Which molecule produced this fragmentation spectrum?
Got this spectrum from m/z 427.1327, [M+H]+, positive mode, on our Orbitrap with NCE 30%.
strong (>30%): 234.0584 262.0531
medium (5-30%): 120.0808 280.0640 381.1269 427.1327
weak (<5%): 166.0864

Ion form [M+H]+; neutral M computed as 427.1327 - 1.0073 = 426.1254.
Formula: C22H22N2O5S, +1.1 ppm, RDBE 13 (one of 121 candidates at 5 ppm).
Fragments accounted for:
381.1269 C21H21N2O3S+, loss of formic acid (or H2O + CO) (CH2O2)
262.0531 C13H12NO3S+, loss of C9H11NO2
234.0584 C12H12NO2S+, loss of C10H11NO3
120.0808 C8H10N+, loss of C14H13NO5S; phenylalanine immonium
Substructures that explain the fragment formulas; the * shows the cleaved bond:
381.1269 *C(Cc1ccccc1)NC(=O)Cc1csc(-c2cccc(OC)c2OC)n1
262.0531 *C(=O)Cc1csc(-c2cccc(OC)c2OC)n1
234.0584 *Cc1csc(-c2cccc(OC)c2OC)n1
120.0808 *NC(*)Cc1ccccc1
What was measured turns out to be COc1cccc(-c2nc(CC(=O)NC(Cc3ccccc3)C(=O)O)cs2)c1OC, i.e. C22H22N2O5S.
